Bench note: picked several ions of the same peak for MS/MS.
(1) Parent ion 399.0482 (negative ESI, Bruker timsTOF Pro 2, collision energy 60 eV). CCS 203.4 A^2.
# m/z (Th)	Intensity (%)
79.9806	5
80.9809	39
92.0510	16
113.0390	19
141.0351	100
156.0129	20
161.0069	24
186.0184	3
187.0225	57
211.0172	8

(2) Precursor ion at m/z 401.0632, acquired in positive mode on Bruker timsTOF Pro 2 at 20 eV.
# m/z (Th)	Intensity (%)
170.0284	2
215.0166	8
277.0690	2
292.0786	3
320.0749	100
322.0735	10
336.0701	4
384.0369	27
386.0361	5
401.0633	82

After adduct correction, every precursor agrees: 400.0555 from 399.0482 as [M-H]-; 400.0559 from 401.0632 as [M+H]+.
- What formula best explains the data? C19H16N2O4S2
- Interpreted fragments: from the [M+H]+ precursor, 386.0361 C18H14N2O4S2+, 384.0369 C19H14NO4S2+, 320.0749 C19H14NO2S+, 215.0166 C12H7O2S+
- Name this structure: N-[(4-sulfamoylphenyl)methyl]-4H-thieno[3,2-c]chromene-2-carboxamide
- Proposed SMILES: NS(=O)(=O)c1ccc(CNC(=O)c2cc3c(s2)-c2ccccc2OC3)cc1
